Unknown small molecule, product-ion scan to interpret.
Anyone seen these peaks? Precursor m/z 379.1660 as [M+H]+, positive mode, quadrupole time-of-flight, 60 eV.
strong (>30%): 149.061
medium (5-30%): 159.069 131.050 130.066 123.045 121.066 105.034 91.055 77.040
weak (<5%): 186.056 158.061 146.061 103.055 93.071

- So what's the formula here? C22H22N2O4
- Structure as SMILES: CCN(Cc1ccc2c(c1)OCCO2)C(=O)Cn1ccc(=O)c2ccccc21
